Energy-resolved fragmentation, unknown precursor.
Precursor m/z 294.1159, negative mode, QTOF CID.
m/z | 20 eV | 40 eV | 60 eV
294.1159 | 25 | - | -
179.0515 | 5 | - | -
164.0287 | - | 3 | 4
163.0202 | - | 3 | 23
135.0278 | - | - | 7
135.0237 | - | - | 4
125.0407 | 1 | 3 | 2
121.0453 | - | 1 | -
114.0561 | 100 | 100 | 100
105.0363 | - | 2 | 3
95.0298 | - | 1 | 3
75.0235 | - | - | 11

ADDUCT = [M-H]-
FRAGMENTS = 163.0202 C9H4FO2-, 114.0561 C5H8NO2-, 75.0235 C6H3-
FORMULA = C15H18FNO4
SMILES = COc1cccc(CCC(=O)N2CCCC2C(=O)O)c1F
